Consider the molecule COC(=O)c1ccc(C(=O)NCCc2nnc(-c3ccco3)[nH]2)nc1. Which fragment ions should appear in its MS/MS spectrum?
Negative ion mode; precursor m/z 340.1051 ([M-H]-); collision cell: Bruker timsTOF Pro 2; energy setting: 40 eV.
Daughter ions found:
94.030, 48
120.056, 838
121.040, 126
132.056, 69
147.044, 70
148.052, 999
160.052, 261
162.067, 106
175.063, 63
203.057, 685
281.094, 59
296.116, 75
CCS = 248.6
